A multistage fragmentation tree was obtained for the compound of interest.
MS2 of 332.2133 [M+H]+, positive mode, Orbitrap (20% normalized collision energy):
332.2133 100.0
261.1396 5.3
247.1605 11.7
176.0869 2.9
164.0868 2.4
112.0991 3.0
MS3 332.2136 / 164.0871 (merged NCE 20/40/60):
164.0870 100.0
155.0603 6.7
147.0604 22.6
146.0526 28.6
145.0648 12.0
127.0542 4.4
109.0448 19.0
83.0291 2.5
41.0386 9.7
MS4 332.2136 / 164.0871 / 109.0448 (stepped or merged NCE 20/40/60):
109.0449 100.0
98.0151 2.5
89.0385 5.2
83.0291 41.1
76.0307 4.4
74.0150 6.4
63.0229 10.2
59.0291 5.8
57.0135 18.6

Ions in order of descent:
C19H27FN3O+, minus C9H16N2O gives C10H11FN+, minus C3H5N gives C7H6F+
1. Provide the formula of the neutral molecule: C19H26FN3O
2. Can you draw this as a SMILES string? O=C(NC1CC1)C(c1ccc(F)cc1)N1CCC(N2CCCC2)C1
